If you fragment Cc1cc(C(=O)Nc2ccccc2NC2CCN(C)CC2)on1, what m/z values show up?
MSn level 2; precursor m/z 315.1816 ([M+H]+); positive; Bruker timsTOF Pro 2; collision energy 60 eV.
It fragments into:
-----
    70.0663: 12 <C4H8N+>
    82.0658: 11 <C5H8N+>
    83.0738: 8 <C5H9N+>
    96.0815: 8 <C6H10N+>
    98.0975: 100 <C6H12N+>
    127.0361: 3
    131.0619: 3 <C8H7N2+>
-----
CCS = 174.5
